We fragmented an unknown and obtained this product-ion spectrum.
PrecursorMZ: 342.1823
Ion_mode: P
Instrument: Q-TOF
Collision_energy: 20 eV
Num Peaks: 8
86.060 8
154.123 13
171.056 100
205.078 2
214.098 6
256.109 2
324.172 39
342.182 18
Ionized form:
[M+H]+
Elemental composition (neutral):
C19H23N3O3
What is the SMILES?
C1OCCN(C(=O)c2ccc(-n3cccn3)cc2)C1C1CCCC1O
Name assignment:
2-{4-[4-(1H-pyrazol-1-yl)benzoyl]morpholin-3-yl}cyclopentan-1-ol
